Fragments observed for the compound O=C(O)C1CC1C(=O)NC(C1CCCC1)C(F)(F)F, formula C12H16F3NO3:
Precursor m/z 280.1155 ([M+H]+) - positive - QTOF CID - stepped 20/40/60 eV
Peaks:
STRONG [30-100%] at m/z 113.0242 [C5H5O3+]	168.1002 [C7H13F3N+]	262.1053 [C12H15F3NO2+].
MEDIUM [5-30%] at m/z 91.0550	94.0293	109.0453 [C7H6F+]	111.0611	112.0401	131.0671 [C7H9F2+]	280.1155 [C12H17F3NO3+].
WEAK [0-5%] at m/z 84.0447 [C4H6NO+]	103.0362 [C5H5F2+].
